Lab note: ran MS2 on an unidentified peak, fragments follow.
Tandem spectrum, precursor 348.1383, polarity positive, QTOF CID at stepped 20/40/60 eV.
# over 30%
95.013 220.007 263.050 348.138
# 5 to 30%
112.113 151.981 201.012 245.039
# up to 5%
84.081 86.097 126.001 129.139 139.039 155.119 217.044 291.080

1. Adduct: [M+H]+
2. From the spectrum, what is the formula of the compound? C17H21N3O3S
3. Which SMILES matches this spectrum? CCN(CCNC(=O)c1sccc1NC(=O)c1ccoc1)C1CC1
